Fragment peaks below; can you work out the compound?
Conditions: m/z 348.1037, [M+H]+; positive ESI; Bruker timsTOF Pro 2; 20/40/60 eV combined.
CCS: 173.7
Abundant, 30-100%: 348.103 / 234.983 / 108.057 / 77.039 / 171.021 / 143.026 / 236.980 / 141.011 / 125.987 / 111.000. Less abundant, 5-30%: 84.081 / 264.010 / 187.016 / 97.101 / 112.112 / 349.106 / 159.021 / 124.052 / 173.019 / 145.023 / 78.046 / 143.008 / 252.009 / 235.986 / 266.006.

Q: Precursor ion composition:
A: C15H23ClNO4S+
Q: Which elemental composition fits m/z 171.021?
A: C8H8ClO2+
Q: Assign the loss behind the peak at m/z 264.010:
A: C6H12
Q: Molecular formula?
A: C15H22ClNO4S
Q: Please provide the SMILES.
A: CCC1CCCCN1S(=O)(=O)c1cc(OC)c(Cl)cc1OC
